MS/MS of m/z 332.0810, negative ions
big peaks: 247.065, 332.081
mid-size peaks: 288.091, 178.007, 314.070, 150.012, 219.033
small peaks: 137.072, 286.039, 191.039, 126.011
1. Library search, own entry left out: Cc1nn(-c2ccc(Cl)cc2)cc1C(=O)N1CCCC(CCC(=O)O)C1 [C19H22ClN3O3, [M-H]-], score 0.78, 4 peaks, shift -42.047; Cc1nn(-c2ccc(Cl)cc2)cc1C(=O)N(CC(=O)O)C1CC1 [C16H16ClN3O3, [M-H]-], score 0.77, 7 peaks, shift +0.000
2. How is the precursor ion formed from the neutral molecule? [M-H]-
3. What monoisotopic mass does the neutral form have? 333.0880
4. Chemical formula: C16H16ClN3O3
5. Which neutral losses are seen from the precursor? H2O (water) to 314.070; CO2 (carbon dioxide) to 288.091
6. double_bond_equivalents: 10
7. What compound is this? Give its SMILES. Cc1nn(-c2ccc(Cl)cc2)cc1C(=O)N1CCCC1C(=O)O
8. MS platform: Bruker timsTOF Pro 2
9. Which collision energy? 20/40/60 eV combined
10. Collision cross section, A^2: 180.4
